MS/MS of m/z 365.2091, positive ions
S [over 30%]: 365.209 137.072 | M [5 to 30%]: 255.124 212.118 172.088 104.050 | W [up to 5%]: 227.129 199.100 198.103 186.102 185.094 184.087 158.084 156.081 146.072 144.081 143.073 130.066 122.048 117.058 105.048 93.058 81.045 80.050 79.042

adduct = [M+H]+
formula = C20H24N6O
precursor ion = C20H25N6O+
fragments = 212.118 C13H14N3+; 172.088 C10H10N3+; 137.072 C7H9N2O+
smiles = c1cc(-c2cc(C3CCN(C(=O)c4cc(CC)nn4C)CC3)n[nH]2)ccn1
instrument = Bruker timsTOF Pro 2
collision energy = 20/40/60 eV combined
ccs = 201.9
